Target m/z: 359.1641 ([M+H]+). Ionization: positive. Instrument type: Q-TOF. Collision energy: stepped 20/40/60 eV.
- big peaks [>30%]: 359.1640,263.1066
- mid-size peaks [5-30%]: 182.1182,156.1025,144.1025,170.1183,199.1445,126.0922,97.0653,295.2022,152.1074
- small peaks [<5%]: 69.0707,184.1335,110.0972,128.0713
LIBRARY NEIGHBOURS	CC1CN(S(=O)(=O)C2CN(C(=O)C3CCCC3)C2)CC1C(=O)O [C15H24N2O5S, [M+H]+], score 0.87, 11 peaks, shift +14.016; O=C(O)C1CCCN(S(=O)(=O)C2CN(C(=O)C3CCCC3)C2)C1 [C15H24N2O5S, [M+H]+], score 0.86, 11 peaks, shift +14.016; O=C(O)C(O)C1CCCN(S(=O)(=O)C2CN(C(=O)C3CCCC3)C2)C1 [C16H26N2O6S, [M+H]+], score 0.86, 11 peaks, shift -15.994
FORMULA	C16H26N2O5S
FRAGMENTS	263.1066 C10H19N2O4S+, 152.1074 C9H14NO+, 144.1025 C7H14NO2+, 126.0922 C7H12NO+, 97.0653 C6H9O+, 69.0707 C5H9+
SMILES	CCC1C(C(=O)O)CCN1S(=O)(=O)C1CN(C(=O)C2CCCC2)C1
